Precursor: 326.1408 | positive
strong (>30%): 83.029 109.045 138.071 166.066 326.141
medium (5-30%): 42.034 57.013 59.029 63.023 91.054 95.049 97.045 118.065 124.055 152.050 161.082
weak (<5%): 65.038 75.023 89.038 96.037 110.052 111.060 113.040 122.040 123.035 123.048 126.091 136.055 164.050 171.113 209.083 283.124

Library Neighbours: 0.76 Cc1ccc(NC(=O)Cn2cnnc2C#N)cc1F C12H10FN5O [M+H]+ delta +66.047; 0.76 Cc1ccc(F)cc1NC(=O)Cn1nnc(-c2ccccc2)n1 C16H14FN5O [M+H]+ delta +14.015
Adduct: [M+H]+
Neutral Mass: 325.1339
Candidate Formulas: C13H21F2NO6 (-0.5 ppm), C17H16FN5O (-1.1 ppm), C12H16F5N5 (+2.9 ppm), C12H19N7O2S (+4.4 ppm); 20 CHNOPSFCl formulas within 5 ppm
Formula: C17H16FN5O
Diagnostic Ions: 109.045 = fluorobenzyl
Smiles: Cc1ccc(-c2nnn(CC(=O)N(C)c3ccc(F)cc3)n2)cc1
Instrument: Orbitrap ID-X, MSn scans merged into one pseudo-MS2
Collision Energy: merged NCE 20/30/40/60
